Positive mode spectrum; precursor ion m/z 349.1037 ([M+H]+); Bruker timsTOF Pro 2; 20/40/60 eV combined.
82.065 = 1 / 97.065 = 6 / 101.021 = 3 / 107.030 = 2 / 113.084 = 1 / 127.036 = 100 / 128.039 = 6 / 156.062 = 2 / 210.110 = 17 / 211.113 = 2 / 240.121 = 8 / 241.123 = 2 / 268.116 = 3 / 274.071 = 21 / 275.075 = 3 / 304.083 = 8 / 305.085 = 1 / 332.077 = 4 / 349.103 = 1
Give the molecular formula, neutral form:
C14H18F2N2O4S
Main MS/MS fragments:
332.077 C14H16F2NO4S+; 304.083 C13H16F2NO3S+; 274.071 C12H14F2NO2S+; 127.036 C7H5F2+; 97.065 C6H9O+
Putative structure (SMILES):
NC(=O)C1(CNS(=O)(=O)Cc2c(F)cccc2F)CCOCC1
Proper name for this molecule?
4-{[(2,6-difluorophenyl)methanesulfonamido]methyl}oxane-4-carboxamide
